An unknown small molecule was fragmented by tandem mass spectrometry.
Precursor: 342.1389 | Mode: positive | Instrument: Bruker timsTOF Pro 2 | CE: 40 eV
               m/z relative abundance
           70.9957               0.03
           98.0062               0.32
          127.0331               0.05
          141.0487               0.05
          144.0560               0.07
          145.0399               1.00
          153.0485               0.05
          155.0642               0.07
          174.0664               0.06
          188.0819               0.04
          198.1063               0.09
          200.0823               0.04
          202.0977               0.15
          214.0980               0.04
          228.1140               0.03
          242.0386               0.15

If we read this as [M+H]+, the neutral should be 342.1389 - 1.0073 = 341.1316 Da.
Accurate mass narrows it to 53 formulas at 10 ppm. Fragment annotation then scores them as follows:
C14H20FN5O2S -1.6 ppm, 90%
C17H19N5OS +1.7 ppm, 97%
C16H21ClFN3O2 +2.9 ppm, 73%
C15H24N3O2PS -3.1 ppm, 90%
C16H24ClN3OS -3.6 ppm, 85%
Going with C17H19N5OS here - most fragments fit it, +1.7 ppm off, RDBE 11.
Going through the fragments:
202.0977 C11H12N3O+, loss of C6H8N2S
198.1063 C9H16N3S+, loss of C8H4N2O
155.0642 C7H11N2S+, loss of C10H9N3O
145.0399 C8H5N2O+, loss of C9H15N3S
98.0062 C4H4NS+, loss of C13H16N4O
Matched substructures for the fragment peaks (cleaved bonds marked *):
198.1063 *N1CCCN(Cc2cscn2)CC1
145.0399 *C(=O)c1n[nH]c2ccccc12
98.0062 *Cc1cscn1
Formula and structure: C17H19N5OS; O=C(c1n[nH]c2ccccc12)N1CCCN(Cc2cscn2)CC1
